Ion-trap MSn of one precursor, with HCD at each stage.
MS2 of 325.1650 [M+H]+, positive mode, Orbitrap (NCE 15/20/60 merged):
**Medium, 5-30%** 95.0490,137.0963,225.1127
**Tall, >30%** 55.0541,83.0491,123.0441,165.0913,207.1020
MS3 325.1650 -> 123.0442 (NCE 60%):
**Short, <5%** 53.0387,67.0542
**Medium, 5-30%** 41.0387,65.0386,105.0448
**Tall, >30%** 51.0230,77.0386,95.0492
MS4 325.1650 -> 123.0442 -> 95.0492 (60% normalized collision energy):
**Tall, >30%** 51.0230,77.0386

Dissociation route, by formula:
C17H25O6+ -(C10H18O4)-> C7H7O2+ -(CO)-> C6H7O+
Question: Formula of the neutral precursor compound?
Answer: C17H24O6
Question: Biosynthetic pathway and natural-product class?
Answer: Terpenoids / Sesquiterpenoids
Question: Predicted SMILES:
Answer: CC=C(C)C(=O)OC1C=C(CO)C(=O)C(OC(C)=O)C1C(C)C
